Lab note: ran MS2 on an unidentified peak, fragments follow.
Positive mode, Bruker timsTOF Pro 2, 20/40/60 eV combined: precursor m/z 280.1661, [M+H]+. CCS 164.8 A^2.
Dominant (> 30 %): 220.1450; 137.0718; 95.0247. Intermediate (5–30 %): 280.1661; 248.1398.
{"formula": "C14H21N3O3", "groups": "ester; amide; methoxy; piperidine; pyrazole", "smiles": "COC(=O)C1CCCCN1C(=O)c1ccn(C(C)C)n1"}
